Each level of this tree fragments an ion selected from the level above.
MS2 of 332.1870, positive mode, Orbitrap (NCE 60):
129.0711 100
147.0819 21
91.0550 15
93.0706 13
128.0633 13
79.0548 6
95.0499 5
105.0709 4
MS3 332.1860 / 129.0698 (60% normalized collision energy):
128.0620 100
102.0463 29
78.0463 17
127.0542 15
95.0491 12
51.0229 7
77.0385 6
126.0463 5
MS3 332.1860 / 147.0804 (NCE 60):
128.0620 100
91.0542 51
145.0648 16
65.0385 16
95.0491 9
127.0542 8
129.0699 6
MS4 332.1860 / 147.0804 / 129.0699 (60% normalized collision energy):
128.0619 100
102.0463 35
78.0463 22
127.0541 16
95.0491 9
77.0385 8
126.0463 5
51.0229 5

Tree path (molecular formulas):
C19H26NO4+, minus C9H17NO4 gives C10H9+
C19H26NO4+, minus C9H15NO3 gives C10H11O+, minus H2O gives C10H9+
adduct: [M+H]+
formula: C19H25NO4
smiles: C1C(NC(=O)c2ccccc2C(C)C)CCOC12CC(C(=O)O)C2
